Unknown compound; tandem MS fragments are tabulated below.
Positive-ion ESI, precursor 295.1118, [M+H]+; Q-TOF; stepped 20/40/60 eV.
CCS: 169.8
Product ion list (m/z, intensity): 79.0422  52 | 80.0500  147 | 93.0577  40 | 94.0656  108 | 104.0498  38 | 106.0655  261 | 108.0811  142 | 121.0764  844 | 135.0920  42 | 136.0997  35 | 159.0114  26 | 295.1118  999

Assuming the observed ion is [M+H]+, M is 295.1118 - 1.0073 = 294.1045 Da.
Filtering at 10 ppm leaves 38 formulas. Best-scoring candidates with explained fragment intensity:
C14H16ClFN4 -0.8 ppm, 100%
C12H12F2N6O +1.6 ppm, 100%
C9H13F3N6O2 -2.3 ppm, 100%
C14H18N2O3S +2.4 ppm, 100%
Tied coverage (C14H18N2O3S / C14H16ClFN4). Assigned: C14H18N2O3S | +2.4 ppm | RDBE 7
Major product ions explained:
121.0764 C7H9N2+, loss of C7H10O3S
108.0811 C7H10N+, loss of C7H9NO3S
106.0655 C7H8N+, loss of C7H11NO3S
94.0656 C6H8N+, loss of C8H11NO3S
80.0500 C5H6N+, loss of C9H13NO3S
Fragment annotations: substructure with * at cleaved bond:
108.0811 *C(C)c1cccnc1
106.0655 *C(C)c1cccnc1
94.0656 *C(*)c1cccnc1
80.0500 *c1cccnc1
It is N,2,5-trimethyl-N-[(1S)-1-(pyridin-3-yl)ethyl]furan-3-sulfonamide, C14H18N2O3S; SMILES string Cc1cc(S(=O)(=O)N(C)C(C)c2cccnc2)c(C)o1.
Be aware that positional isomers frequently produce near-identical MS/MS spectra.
